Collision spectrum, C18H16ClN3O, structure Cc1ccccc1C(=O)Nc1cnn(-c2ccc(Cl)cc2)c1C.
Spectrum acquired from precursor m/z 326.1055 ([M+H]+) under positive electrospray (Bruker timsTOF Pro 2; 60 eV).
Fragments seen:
- 30-100%: 91.054
- 5-30%: 119.049 65.038
CCS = 183.3
